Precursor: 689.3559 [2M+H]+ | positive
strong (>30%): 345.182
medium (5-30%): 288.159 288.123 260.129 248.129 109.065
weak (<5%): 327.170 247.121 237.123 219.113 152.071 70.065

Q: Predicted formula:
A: C19H24N2O4
Q: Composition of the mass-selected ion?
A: C38H49N4O8+
Q: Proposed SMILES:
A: COc1ccc(NC(=O)C2C3CCCC32)cc1OCC(=O)NC1CC1
Q: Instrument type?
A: Bruker timsTOF Pro 2
Q: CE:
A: 40 eV
Q: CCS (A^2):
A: 259.4
